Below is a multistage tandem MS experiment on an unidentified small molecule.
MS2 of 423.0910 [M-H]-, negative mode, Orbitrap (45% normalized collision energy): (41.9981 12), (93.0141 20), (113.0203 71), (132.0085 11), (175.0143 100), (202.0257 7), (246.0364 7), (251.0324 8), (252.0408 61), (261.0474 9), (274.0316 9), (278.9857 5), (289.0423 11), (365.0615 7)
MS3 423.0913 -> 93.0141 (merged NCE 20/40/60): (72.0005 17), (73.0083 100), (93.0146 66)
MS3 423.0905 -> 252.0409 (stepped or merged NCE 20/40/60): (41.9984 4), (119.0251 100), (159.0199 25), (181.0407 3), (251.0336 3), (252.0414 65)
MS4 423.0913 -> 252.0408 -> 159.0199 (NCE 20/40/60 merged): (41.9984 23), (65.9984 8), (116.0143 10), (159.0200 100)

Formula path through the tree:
C21H13F2N4O4- -(C15H11FN4O4)-> C6H2F-
C21H13F2N4O4- -(C8H7F2NO)-> C13H6N3O3- -(C5H3NO)-> C8H3N2O2-
Formula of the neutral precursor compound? C21H14F2N4O4
Elucidated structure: COc1ccc(-c2noc(-c3ccc(NC(=O)c4cc(F)cc(F)c4)cc3O)n2)cn1
